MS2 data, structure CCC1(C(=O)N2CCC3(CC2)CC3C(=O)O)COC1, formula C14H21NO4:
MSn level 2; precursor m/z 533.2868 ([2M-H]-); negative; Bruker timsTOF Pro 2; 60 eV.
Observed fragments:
abundant (> 30 %): 266.1395 [C14H20NO4-]. less abundant (5–30 %): 162.1288 [C11H16N-], 190.1233 [C12H16NO-], 192.1392 [C12H18NO-], 222.1498 [C13H20NO2-]. low abundance (≤ 5 %): 69.0345 [C4H5O-], 98.0609 [C5H8NO-].
Ion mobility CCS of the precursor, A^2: 228.4
